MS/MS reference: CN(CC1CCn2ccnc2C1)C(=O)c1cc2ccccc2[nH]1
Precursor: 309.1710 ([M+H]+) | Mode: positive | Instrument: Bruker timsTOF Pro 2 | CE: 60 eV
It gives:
[{81.0447, 14} "C4H5N2+" | {89.0385, 31} | {106.0527, 7} "C6H6N2+" | {107.0604, 11} "C6H7N2+" | {116.0497, 23} "C8H6N+" | {119.0606, 18} "C7H7N2+" | {120.0683, 17} "C7H8N2+" | {121.0763, 22} "C7H9N2+" | {133.0761, 10} "C8H9N2+" | {135.0921, 100} "C8H11N2+" | {144.0446, 22} "C9H6NO+" | {166.1344, 6} "C9H16N3+"]
